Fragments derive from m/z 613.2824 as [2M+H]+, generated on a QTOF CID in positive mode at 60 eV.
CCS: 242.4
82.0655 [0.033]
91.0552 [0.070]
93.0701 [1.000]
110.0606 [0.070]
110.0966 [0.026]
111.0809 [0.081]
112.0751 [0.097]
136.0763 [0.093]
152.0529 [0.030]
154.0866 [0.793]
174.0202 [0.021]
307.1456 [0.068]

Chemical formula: C16H19FN2O3
Determine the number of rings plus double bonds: 8
Any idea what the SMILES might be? Cc1cccc(NC(=O)C(=O)N2C3CCC2CC(O)C3)c1F
Identity: N-(2-fluoro-3-methylphenyl)-2-{3-hydroxy-8-azabicyclo[3.2.1]octan-8-yl}-2-oxoacetamide
